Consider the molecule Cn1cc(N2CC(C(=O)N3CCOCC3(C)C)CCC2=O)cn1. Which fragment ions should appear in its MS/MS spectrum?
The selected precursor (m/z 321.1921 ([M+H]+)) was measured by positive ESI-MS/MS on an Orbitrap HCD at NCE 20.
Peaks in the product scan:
<mass>321.192 140.071 110.071 212.128 116.107 249.135</mass>
<height>100.0 21.5 14.9 8.5 3.4 3.3</height>
